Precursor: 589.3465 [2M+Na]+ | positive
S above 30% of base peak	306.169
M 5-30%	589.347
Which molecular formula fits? C15H25NO4. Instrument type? Bruker timsTOF Pro 2. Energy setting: 20 eV. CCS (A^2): 243.9.
